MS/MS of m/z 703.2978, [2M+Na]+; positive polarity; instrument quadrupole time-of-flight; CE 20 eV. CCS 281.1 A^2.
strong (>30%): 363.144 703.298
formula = C18H20N4O3
